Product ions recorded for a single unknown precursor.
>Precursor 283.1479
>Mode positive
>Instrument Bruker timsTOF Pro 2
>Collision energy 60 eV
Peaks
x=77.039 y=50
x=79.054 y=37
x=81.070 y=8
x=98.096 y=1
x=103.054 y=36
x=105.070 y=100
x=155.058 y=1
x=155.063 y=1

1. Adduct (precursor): [M+H]+
2. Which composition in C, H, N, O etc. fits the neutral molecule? C14H22N2O2S
3. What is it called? N-[1-(aminomethyl)cyclopentyl]-1-(2-methylphenyl)methanesulfonamide
4. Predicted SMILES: Cc1ccccc1CS(=O)(=O)NC1(CN)CCCC1
